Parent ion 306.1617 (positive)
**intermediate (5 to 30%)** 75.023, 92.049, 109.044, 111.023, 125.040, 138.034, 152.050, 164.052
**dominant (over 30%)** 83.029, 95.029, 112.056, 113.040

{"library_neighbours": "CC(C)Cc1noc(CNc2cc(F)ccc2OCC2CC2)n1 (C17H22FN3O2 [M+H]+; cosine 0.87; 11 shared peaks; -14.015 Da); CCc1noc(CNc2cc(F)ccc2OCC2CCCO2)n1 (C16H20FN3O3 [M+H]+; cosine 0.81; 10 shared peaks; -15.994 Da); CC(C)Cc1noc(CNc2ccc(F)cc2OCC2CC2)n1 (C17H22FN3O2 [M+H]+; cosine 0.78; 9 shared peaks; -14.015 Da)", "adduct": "[M+H]+", "candidate_formulas": "C16H20FN3O2 (+1.5 ppm), C13H24ClF4N (+3.5 ppm), C10H22F3N3O4 (-6.0 ppm); 20 CHNOPSFCl formulas within 10 ppm", "formula": "C16H20FN3O2", "smiles": "CCCc1noc(CNc2cc(F)ccc2OCC2CC2)n1", "instrument": "Bruker timsTOF Pro 2", "collision_energy": "60 eV", "ccs": "170.8"}
